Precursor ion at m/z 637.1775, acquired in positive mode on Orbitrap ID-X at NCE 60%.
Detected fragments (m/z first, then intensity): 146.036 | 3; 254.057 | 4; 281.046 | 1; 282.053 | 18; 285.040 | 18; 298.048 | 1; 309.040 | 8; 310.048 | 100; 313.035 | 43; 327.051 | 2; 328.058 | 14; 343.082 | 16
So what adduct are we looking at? [M+H]+
What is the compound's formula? C29H32O16
Q: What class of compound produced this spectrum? Isoflavonoids / Isoflavonoid O-glycosides
Detected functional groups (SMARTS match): alcohol, methoxy, glycoside, benzene ring
SMILES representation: COc1c(OC2OC(COC3OCC(O)(CO)C3O)C(O)C(O)C2O)cc2occ(-c3ccc4c(c3)OCO4)c(=O)c2c1OC
